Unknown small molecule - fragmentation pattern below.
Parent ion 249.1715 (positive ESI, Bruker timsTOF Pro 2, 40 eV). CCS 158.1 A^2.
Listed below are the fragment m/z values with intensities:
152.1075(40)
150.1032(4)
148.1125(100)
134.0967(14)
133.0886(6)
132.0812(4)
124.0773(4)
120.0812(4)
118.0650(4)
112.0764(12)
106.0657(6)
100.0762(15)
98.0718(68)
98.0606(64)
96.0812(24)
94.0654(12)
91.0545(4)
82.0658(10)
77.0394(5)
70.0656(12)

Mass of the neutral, [M+H]+ basis: 249.1715 - 1.0073 = 248.1642 Da
10 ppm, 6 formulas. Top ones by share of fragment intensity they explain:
C13H20N4O +2.1 ppm, 100%
C10H21FN4O2 -2.5 ppm, 54%
C11H25N2O2P -4.6 ppm, 52%
C12H25ClN2O -5.3 ppm, 24%
Fragment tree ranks C13H20N4O first (+2.1 ppm, RDBE 6).
Main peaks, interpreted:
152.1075 C9H14NO+, loss of C4H7N3
148.1125 C10H14N+, loss of C3H7N3O
134.0967 C9H12N+, loss of C4H9N3O
100.0762 C5H10NO+, loss of C8H11N3
98.0718 C4H8N3+, loss of C9H13NO
98.0606 C5H8NO+, loss of C8H13N3
96.0812 C6H10N+, loss of C7H11N3O
Fragment-to-structure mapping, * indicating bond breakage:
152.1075 *C1(O)CCCN(CC#CC)C1
148.1125 *CC1(*)CCCN(CC#CC)C1
134.0967 *C1(*)CCCN(CC#CC)C1
100.0762 *N1CCCC(*)(O)C1
Hence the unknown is OC1(Cc2nncn2C)CCCN(CC#CC)C1, corresponding to C13H20N4O.
